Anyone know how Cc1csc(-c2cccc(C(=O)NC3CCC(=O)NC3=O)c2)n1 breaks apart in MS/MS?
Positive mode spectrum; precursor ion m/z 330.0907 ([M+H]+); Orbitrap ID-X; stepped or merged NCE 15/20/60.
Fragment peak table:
strong (>30%): 174.0372 [C10H8NS+] 202.0321 [C11H8NOS+] 330.0909 [C16H16N3O3S+]
medium (5-30%): 219.0588 [C11H11N2OS+]
weak (<5%): 83.0603 [C4H7N2+] 147.0263 176.0529 [C10H10NS+] 302.0962 [C15H16N3O2S+]
